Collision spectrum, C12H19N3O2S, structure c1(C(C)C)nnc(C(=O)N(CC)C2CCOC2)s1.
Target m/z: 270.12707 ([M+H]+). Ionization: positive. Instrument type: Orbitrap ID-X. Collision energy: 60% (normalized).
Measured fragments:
{"x": [129.04765, 74.05967, 71.04879, 41.03843, 43.05407, 69.03311, 70.06476, 87.00078, 127.03198, 86.05960, 46.02855, 114.05451, 58.06484, 59.98996, 114.02407, 142.08589], "RelativeIntensity": [1.000, 0.567, 0.542, 0.529, 0.484, 0.347, 0.248, 0.173, 0.159, 0.150, 0.124, 0.120, 0.113, 0.095, 0.090, 0.090], "annotation": ["C5H9N2S+", "C3H8NO+", "C4H7O+", "C3H5+", "C3H7+", "C4H5O+", "C4H8N+", "C2H3N2S+", "C5H7N2S+", "C4H8NO+", "", "C5H8NO2+", "C3H8N+", "", "C4H6N2S+", "C7H12NO2+"]}
